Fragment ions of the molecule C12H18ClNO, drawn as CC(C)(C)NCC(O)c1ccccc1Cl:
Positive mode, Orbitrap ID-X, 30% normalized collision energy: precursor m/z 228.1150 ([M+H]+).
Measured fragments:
#m/z | Relative intensity | ion
154.042 | 100 | C8H9ClN+
57.070 | 10 | C4H9+
118.065 | 7 | C8H8N+
119.073 | 4 | C8H9N+
172.053 | 3 | C8H11ClNO+
